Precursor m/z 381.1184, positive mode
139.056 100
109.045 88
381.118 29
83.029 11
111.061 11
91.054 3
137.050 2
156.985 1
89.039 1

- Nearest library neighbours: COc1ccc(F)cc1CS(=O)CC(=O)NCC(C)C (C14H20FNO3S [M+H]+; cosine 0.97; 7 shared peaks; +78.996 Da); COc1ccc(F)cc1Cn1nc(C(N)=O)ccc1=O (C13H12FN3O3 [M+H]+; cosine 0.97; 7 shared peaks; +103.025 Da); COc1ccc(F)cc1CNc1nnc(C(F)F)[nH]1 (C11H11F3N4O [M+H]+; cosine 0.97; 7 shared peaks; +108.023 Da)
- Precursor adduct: [M+H]+
- Deduce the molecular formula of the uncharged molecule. C19H19ClF2N2O2
- What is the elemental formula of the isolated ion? C19H20ClF2N2O2+
- What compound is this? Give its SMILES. N1(C(=O)c2ccc(Cl)cc2F)CCN(Cc2cc(F)ccc2OC)CC1
- Instrument: Bruker timsTOF Pro 2
- Which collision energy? 20/40/60 eV combined
- CCS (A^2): 190.6
